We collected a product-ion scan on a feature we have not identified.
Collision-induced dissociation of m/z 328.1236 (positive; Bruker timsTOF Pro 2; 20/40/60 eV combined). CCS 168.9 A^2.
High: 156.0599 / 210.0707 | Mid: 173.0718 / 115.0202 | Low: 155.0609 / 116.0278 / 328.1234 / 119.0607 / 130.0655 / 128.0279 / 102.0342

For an [M+H]+ ion, the uncharged species has mass 328.1236 - 1.0073 = 327.1163 Da.
Taking C16H17N5OS from the 50 candidates at 10 ppm (+2.9 ppm error, RDBE 11).
Going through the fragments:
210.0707 C9H12N3OS+, loss of C7H6N2
173.0718 C10H9N2O+, loss of C6H9N3S
156.0599 C6H10N3S+, loss of C10H8N2O
155.0609 C10H7N2+, loss of C6H11N3OS
116.0278 C3H6N3S+, loss of C13H12N2O
Final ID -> C(CC(=O)Nc1ccccc1C#N)Sc1nnc(C)n1CC=C | C16H17N5OS
